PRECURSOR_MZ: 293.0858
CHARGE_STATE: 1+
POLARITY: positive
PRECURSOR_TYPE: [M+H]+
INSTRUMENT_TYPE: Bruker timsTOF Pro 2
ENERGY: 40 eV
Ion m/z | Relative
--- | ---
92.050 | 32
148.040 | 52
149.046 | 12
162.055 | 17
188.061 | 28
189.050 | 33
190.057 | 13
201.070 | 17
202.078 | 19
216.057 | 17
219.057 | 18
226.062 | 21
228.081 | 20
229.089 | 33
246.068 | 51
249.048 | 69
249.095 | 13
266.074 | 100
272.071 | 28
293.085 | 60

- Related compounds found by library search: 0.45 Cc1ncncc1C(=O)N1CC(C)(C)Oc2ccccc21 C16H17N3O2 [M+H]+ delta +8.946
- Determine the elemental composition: C13H10F2N4O2
- Substructure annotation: aniline nitrogen; benzene ring; pyrimidine
- Structure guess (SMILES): Cn1c(=O)oc2cc(Nc3cc(C(F)F)ncn3)ccc21
